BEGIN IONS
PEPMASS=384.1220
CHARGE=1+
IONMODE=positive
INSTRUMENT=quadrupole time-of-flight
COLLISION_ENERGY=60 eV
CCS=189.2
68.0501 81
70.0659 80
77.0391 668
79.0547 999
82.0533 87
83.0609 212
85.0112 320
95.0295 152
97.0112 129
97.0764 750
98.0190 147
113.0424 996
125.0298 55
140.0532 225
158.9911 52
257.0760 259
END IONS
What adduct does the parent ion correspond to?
[M+H]+
Exact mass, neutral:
383.1137
Parent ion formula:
C17H23FN3O2S2+
Exercise: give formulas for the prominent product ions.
257.0760 C11H14FN2O2S+; 140.0532 C7H10NS+; 97.0764 C5H9N2+; 97.0112 C5H5S+; 95.0295 C6H4F+; 83.0609 C4H7N2+; 79.0547 C6H7+; 77.0391 C6H5+
Write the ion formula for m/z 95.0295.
C6H4F+
Going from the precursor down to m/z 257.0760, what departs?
C6H9NS
Peaks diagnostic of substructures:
77.0391 = phenyl
Neutral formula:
C17H22FN3O2S2
What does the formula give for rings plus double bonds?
8
Substructure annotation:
tertiary amine, sulfonamide, benzene ring, piperazine, thiazole, aryl fluoride
What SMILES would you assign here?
CC(C)c1cnc(CN2CCN(S(=O)(=O)c3ccc(F)cc3)CC2)s1
